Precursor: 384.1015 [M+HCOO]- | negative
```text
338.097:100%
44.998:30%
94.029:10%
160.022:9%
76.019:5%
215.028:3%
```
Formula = C18H17N3O2S
Smiles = CCOc1ccc(C(=O)NCc2cncc(-c3cccs3)c2)cn1
Instrument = Orbitrap ID-X, MSn scans merged into one pseudo-MS2
Collision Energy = NCE 15/20/40/60 merged
